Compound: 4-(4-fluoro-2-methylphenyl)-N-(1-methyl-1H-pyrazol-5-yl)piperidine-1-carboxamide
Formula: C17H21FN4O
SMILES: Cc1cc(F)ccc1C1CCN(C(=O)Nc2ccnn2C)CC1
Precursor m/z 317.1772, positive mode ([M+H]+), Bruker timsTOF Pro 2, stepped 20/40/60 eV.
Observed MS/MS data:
s above 30% of base peak: m/z 124.051 [C5H6N3O+] 194.135 [C12H17FN+]
m 5-30%: m/z 96.056 123.062 [C8H8F+] 317.178 [C17H22FN4O+]
w below 5%: m/z 84.081 [C5H10N+]
CCS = 185.6
